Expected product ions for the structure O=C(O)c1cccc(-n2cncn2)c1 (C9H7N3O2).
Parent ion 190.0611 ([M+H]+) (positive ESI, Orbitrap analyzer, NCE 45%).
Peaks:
190.061 100 C9H8N3O2+
65.038 66
119.060 30
70.040 26 C2H4N3+
135.044 24
121.028 23 C7H5O2+
144.056 22 C8H6N3+
104.049 22
